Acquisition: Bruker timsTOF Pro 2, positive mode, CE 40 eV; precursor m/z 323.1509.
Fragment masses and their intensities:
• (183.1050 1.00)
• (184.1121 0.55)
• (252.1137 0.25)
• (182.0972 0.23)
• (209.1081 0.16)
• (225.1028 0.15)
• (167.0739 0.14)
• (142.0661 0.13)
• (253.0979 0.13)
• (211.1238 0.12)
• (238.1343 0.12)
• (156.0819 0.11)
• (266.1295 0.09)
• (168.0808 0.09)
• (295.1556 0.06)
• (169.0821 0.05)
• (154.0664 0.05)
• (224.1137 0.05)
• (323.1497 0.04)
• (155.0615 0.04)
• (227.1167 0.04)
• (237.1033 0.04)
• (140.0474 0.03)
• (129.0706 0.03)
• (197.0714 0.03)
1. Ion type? [M+H]+
2. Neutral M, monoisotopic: 322.1430
3. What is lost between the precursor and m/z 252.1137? C3H5NO
4. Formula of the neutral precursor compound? C18H18N4O2
5. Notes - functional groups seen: amide; benzene ring; pyridine
6. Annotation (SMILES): c1cc(C)cc2c(-c3nc(CC(=O)NC)no3)cc(C3CC3)nc12
7. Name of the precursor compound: 2-[5-(2-cyclopropyl-6-methylquinolin-4-yl)-1,2,4-oxadiazol-3-yl]-N-methylacetamide
